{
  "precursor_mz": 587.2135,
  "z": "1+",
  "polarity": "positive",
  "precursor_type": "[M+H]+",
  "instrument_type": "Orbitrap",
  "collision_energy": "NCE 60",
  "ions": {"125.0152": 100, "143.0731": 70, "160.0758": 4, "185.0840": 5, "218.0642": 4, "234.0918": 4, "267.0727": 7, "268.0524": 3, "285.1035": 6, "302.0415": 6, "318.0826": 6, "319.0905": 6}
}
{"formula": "C34H35ClN2O3S", "class": "Organoheterocyclic compounds > Quinolines and derivatives", "smiles": "CC(C)(C)Sc1c(CC(C)(C)C(=O)O)n(Cc2ccc(Cl)cc2)c2ccc(OCc3ccc4ccccc4n3)cc12", "name": "Quiflapon"}
